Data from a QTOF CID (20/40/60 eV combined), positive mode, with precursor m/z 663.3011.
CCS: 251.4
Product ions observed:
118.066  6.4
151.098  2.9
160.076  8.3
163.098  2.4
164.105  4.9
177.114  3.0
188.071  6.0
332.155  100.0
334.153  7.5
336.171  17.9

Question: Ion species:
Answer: [2M+H]+
Question: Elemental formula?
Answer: C16H21N5OS
Question: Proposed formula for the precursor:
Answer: C32H43N10O2S2+
Question: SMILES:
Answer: O=C(CN1CCn2c(nnc2C2CC2)C1)NCCc1ccsc1
